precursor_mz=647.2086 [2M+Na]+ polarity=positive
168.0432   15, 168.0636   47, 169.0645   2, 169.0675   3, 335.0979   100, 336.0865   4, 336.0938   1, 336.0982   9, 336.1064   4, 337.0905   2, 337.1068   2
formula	C15H15F3N2O2
precursor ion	C30H30F6N4NaO4+
name	1-[(5-phenyl-1,2-oxazol-3-yl)methyl]-3-(trifluoromethyl)pyrrolidin-3-ol
smiles	C1CC(O)(C(F)(F)F)CN1Cc1cc(-c2ccccc2)on1
instrument	Bruker timsTOF Pro 2
collision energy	stepped 20/40/60 eV
ccs	240.8
